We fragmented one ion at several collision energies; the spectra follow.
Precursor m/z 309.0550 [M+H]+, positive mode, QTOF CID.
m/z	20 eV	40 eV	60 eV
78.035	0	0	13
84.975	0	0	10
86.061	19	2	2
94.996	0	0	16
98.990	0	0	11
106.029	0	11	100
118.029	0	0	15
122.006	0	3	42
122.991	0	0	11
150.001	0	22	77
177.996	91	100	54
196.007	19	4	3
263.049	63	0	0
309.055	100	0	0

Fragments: 263.049 C12H11N2O3S+, 196.007 C8H6NO3S+, 177.996 C8H4NO2S+, 150.001 C7H4NOS+, 122.006 C6H4NS+, 86.061 C4H8NO+
Formula: C13H12N2O5S
Smiles: O=C(O)C1CN(C(=O)c2csc(-c3ccoc3)n2)CCO1
